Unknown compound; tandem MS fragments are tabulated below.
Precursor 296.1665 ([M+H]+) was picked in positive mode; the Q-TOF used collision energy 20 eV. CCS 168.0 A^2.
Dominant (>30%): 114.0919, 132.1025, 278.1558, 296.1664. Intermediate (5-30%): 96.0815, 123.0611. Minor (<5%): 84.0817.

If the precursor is [M+H]+, then M = 296.1665 - 1.0073 = 295.1592 Da.
Candidates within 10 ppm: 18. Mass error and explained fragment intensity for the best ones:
C13H23F2NO4 -1.0 ppm, 71%
C16H22FNO3 +2.9 ppm, 99%
C11H23ClFN5O +5.8 ppm, 76%
C10H23FN5O2P +6.4 ppm, 92%
C19H21NO2 +6.8 ppm, 92%
Only C16H22FNO3 explains m/z 123.0611, assigning it to C8H8F+; C19H21NO2 does not.
Most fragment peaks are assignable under C16H22FNO3, so it is kept (+2.9 ppm, RDBE 6).
Annotated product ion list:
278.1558 C16H21FNO2+, loss of water (H2O)
132.1025 C6H14NO2+, loss of C10H9FO
123.0611 C8H8F+, loss of C8H15NO3
114.0919 C6H12NO+, loss of C10H11FO2
96.0815 C6H10N+, loss of C10H13FO3
Assign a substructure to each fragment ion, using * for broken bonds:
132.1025 *N1CCCC(O)(CO)C1
123.0611 *C(C)c1ccc(F)cc1
All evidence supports C16H22FNO3 with the connectivity CC(CC(=O)N1CCCC(O)(CO)C1)c1ccc(F)cc1.
